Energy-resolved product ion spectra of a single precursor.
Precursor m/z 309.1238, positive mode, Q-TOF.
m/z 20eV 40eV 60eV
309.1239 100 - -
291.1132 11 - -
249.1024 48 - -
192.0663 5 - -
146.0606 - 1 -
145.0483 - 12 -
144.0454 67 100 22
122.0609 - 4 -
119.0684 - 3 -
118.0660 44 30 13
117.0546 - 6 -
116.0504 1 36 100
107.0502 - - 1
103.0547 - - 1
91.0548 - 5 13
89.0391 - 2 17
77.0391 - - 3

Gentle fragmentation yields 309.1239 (C18H17N2O3+) as the main ion, while stronger fragmentation makes 116.0504 (C8H6N+) the main ion.
Ionization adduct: [M+H]+
For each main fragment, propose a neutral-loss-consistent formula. 291.1132 C18H15N2O2+, 249.1024 C16H13N2O+, 144.0454 C9H6NO+, 118.0660 C8H8N+, 116.0504 C8H6N+, 91.0548 C7H7+, 89.0391 C7H5+
What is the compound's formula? C18H16N2O3
Candidate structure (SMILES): O=C(O)CCc1ccc(NC(=O)c2ccc3cc[nH]c3c2)cc1
